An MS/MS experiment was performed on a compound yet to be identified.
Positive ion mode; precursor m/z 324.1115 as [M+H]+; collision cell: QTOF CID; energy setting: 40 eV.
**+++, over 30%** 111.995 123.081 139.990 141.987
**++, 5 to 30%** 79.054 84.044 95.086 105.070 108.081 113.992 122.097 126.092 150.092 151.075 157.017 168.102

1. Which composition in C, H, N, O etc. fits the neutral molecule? C15H18ClN3O3
2. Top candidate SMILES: O=C1CCC(NC(=O)c2cncc(Cl)c2)C(C2CCCO2)N1
3. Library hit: 5-chloro-N-[6-oxo-2-(oxolan-2-yl)piperidin-3-yl]pyridine-3-carboxamide
